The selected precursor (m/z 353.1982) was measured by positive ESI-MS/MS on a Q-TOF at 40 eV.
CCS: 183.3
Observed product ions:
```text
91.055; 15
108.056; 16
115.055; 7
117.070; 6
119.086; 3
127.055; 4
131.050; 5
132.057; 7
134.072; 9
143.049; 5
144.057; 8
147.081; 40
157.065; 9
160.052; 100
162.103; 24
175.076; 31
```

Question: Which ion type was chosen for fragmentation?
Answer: [M+H]+
Question: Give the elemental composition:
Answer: C20H24N4O2
Question: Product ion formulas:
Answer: 175.076 C11H11O2+; 160.052 C8H6N3O+; 147.081 C10H11O+
Question: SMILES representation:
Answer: COc1ccccc1C1CC1C(=O)NC1CCN(c2ncccn2)CC1
